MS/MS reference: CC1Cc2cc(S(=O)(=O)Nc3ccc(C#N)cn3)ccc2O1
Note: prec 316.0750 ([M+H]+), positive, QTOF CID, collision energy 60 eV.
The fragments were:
77.0393; 1.00
78.0507; 0.03
79.0550; 0.65
89.0374; 0.03
91.0550; 0.15
103.0547; 0.68
105.0708; 0.37
107.0495; 0.12
115.0545; 0.07
118.0412; 0.04
121.0646; 0.06
131.0490; 0.06
132.0573; 0.04
133.0654; 0.45
135.0801; 0.03
149.0603; 0.22
194.0740; 0.05
209.0606; 0.06
222.0678; 0.08
250.1002; 0.05
CCS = 178.4
